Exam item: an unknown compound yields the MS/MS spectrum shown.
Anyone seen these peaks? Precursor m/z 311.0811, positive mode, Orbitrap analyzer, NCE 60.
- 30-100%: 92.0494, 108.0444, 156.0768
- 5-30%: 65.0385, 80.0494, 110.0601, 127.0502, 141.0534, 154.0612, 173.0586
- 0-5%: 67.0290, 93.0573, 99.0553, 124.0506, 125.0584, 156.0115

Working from [M+H]+: M = 311.0811 - 1.0073 = 310.0738 Da.
Elemental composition C12H14N4O4S (+0.8 ppm, RDBE 8), picked from 34 formulas within 5 ppm.
How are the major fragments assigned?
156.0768 C6H10N3O2+, loss of C6H5NO2S
156.0115 C6H6NO2S+, loss of C6H9N3O2
154.0612 C6H8N3O2+, loss of C6H7NO2S
141.0534 C5H7N3O2+, loss of C7H8NO2S
127.0502 C5H7N2O2+, loss of C7H8N2O2S
125.0584 C5H7N3O+, loss of C7H8NO3S
99.0553 C4H7N2O+, loss of C8H8N2O3S
93.0573 C6H7N+, loss of C6H8N3O4S
92.0494 C6H6N+, loss of C6H9N3O4S
Annotation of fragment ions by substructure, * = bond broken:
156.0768 *Nc1cc(OC)nc(OC)n1
156.0115 *S(=O)(=O)c1ccc(N)cc1
154.0612 *Nc1cc(OC)nc(OC)n1
93.0573 *c1ccc(N)cc1
Based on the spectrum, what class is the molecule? Benzenesulfonamides
Compound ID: sulfadimethoxine; molecular formula C12H14N4O4S; SMILES O(C)c1nc(NS(=O)(=O)c2ccc(N)cc2)cc(OC)n1
